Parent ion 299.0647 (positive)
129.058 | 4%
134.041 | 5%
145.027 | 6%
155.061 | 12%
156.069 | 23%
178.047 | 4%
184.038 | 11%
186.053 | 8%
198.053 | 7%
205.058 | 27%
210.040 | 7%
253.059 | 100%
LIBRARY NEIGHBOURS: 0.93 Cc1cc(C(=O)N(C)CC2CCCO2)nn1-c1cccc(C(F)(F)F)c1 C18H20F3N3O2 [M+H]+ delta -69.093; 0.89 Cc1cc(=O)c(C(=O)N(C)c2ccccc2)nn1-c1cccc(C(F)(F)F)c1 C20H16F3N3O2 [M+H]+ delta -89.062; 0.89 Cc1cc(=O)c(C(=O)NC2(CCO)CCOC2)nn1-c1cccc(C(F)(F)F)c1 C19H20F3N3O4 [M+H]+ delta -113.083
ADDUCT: [M+H]+
FORMULA: C13H9F3N2O3
FRAGMENTS: 253.059 C12H8F3N2O+, 210.040 C10H5F3N2+, 205.058 C11H7F2N2+, 155.061 C10H7N2+, 145.027 C7H4F3+
SMILES: Cc1cc(=O)c(C(=O)O)nn1-c1cccc(C(F)(F)F)c1
NAME: 6-methyl-4-oxo-1-[3-(trifluoromethyl)phenyl]-1,4-dihydropyridazine-3-carboxylic acid
INSTRUMENT: Bruker timsTOF Pro 2
COLLISION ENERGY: 40 eV
CCS: 161.2
